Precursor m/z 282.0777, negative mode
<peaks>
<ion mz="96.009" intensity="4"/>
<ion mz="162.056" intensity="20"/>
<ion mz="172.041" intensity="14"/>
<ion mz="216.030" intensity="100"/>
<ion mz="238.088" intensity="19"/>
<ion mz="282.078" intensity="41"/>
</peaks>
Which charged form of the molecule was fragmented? [M-H]-. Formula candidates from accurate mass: C9H13N7O2S (-0.6 ppm), C8H15ClFN5O3 (+0.8 ppm), C7H15FN5O4P (+1.4 ppm), C16H13NO4 (+1.8 ppm), C9H10F5N5 (-2.3 ppm); 33 CHNOPSFCl formulas within 10 ppm. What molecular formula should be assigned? C16H13NO4. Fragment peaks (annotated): 238.088 C15H12NO2-; 216.030 C11H6NO4-; 172.041 C10H6NO2-; 162.056 C9H8NO2-; 96.009 C4H2NO2-. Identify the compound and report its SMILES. C1C2C=CC1C1C(=O)N(c3cccc(C(=O)O)c3)C(=O)C21. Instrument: Bruker timsTOF Pro 2. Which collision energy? 20 eV. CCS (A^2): 173.6.
